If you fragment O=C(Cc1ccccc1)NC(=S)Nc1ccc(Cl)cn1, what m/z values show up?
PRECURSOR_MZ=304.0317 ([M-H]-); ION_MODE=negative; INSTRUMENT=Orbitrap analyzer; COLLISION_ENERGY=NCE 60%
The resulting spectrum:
#peak_mz,Int.
41.9980,9
57.9751,100
116.0248,3
127.0061,17
152.0013,45
